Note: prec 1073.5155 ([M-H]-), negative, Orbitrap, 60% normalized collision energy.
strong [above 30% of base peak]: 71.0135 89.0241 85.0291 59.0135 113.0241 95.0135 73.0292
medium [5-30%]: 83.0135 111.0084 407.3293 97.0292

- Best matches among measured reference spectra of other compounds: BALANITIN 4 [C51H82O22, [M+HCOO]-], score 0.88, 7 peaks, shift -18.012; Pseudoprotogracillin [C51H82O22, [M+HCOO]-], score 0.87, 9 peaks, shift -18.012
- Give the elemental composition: C52H82O23
- Which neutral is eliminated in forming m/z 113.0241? C47H76O20
- Identify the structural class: Prenol lipids / Terpene glycosides
- Anyone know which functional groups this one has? carboxylic acid, ester, alcohol, glycoside
- Structure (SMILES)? OC1C(O)COC(OC2C(C(=O)O)OC(OC3CCC4(C)C(CCC5(C)C4CC=C4C6CC(C)(C)CCC6(C(=O)OC6OC(CO)C(O)C(O)C6O)C(O)CC45C)C3(C)C)C(O)C2OC2OCC(O)(CO)C2O)C1O
